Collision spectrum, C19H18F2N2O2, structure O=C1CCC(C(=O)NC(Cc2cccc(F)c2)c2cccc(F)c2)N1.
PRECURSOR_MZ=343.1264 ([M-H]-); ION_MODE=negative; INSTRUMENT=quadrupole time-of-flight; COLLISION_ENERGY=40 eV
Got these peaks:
235.0800 4
234.0820 79
150.0397 6
150.0352 6
127.0515 47
125.0369 3
122.0427 3
122.0400 4
111.0328 5
110.0246 5
109.0439 100
82.0302 2
Collision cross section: 181.3
